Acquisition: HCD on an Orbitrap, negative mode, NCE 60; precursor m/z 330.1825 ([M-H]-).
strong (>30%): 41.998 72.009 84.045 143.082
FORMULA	C18H25N3O3
FRAGMENTS	143.082 C6H11N2O2-, 84.045 C4H6NO-, 41.998 CNO-
DIAGNOSTIC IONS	41.998 = cyanate
SMILES	Cc1ccc2c(c1)C(NC(=O)NCC1CCC(C(N)=O)O1)C(C)C2
